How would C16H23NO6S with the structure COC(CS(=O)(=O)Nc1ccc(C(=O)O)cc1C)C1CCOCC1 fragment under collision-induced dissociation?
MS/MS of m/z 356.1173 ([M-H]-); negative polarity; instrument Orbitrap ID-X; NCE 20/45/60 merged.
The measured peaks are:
(356.1173,999) C16H22NO6S-
(149.0475,742) C8H7NO2-
(106.0657,370) C7H8N-
(150.0553,364) C8H8NO2-
(324.0902,287) C15H18NO5S-
(175.0427,99) C7H11O3S-
(63.9619,91) O2S-
(280.1004,55) C14H18NO3S-
(148.0396,35) C8H6NO2-
(181.0374,35)
